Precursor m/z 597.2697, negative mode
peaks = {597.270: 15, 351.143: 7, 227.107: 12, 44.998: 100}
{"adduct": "[M+HCOO]-", "formula": "C32H40O8", "fragments": "227.107 C15H15O2-, 44.998 CHO2-", "rdbe": "13", "class": "Prenol lipids", "np_class": "Terpenoids > Sesquiterpenoids > Cycloeudesmane sesquiterpenoids", "smiles": "C=C1C(=O)OC2C1CCC(C)(O)C13C=CC(C)(C21)C1(C3)C(=O)OC2C3C(C)=CCC3C(C)(O)CC(OC(C)=O)C21", "name": "Handelin", "main_family": "Asteraceae", "instrument": "Orbitrap ID-X", "collision_energy": "NCE 20%"}
